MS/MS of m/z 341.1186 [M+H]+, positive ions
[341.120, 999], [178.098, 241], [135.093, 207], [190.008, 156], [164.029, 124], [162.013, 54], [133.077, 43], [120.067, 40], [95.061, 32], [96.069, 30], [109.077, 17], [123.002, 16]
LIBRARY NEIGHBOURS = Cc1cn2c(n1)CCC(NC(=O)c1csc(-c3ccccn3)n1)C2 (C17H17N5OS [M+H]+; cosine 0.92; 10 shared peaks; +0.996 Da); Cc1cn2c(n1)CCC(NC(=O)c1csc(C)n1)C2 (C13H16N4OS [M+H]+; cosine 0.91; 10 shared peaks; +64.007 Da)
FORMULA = C16H16N6OS
SMILES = Cc1cn2c(n1)CCC(NC(=O)c1csc(-c3ncccn3)n1)C2
NAME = N-{2-methyl-5H,6H,7H,8H-imidazo[1,2-a]pyridin-6-yl}-2-(pyrimidin-2-yl)-1,3-thiazole-4-carboxamide
INSTRUMENT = Bruker timsTOF Pro 2
COLLISION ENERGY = stepped 20/40/60 eV
CCS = 184.1
